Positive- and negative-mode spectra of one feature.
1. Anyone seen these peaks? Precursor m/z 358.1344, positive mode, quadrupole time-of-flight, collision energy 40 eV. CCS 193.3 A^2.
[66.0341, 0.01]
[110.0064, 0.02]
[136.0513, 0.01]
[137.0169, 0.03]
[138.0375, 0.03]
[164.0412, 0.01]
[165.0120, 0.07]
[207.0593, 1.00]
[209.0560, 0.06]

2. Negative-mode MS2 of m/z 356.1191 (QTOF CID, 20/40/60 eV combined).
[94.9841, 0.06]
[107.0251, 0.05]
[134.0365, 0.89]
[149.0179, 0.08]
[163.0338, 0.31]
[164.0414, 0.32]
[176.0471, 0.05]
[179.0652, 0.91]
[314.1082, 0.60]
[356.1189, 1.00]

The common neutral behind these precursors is 357.1271 from 358.1344 as [M+H]+, 357.1264 from 356.1191 as [M-H]-.
{"formula": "C17H19N5O2S", "fragments": "from the [M+H]+ precursor, 207.0593 C10H11N2OS+, 165.0120 C7H5N2OS+", "name": "N-(2-acetamidopyridin-3-yl)-1-methyl-3-(propan-2-yl)-1H-thieno[2,3-c]pyrazole-5-carboxamide", "smiles": "CC(=O)Nc1ncccc1NC(=O)c1cc2c(C(C)C)nn(C)c2s1"}
